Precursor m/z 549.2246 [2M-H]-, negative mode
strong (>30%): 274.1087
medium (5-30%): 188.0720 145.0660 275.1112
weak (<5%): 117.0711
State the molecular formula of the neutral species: C15H17NO4. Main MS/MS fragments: 274.1087 C15H16NO4-, 188.0720 C11H10NO2-, 145.0660 C10H9O-. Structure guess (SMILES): Cc1ccc2c(c1)C=C(C(=O)NC(C)CC(=O)O)CO2. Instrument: Bruker timsTOF Pro 2. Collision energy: 20/40/60 eV combined. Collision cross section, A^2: 221.0.
